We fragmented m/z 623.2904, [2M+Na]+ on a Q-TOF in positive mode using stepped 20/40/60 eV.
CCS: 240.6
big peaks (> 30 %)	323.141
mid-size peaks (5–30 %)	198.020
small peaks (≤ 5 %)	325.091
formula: C14H24N2O3S
smiles: O=C(NCC1CCCS1(=O)=O)N1CCCC1C1CCC1
